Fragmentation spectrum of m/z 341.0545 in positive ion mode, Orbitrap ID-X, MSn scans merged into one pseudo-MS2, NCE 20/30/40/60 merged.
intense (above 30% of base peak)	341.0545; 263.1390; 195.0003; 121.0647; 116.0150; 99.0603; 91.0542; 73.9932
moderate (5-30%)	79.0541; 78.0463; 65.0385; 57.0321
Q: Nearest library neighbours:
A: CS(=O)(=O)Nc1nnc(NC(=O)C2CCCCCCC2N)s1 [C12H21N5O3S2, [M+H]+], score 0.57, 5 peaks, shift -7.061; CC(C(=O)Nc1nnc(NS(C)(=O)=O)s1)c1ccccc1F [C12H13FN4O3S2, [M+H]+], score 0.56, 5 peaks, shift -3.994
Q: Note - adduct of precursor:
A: [M+H]+
Q: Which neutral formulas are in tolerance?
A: C10H14FN2O8P (+0.1 ppm), C14H9N6O3P (-0.4 ppm), C21H9FN2S (+0.5 ppm), C10H14F2N4O3S2 (-0.9 ppm), C10H6F2N8O4 (-2.3 ppm); 67 CHNOPSFCl formulas within 5 ppm
Q: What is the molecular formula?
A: C10H14F2N4O3S2
Q: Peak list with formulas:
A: 195.0003 C3H7N4O2S2+, 99.0603 C6H8F+, 79.0541 C6H7+, 65.0385 C5H5+
Q: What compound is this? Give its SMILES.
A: CS(=O)(=O)Nc1nnc(NC(=O)C2CCCC(F)(F)C2)s1
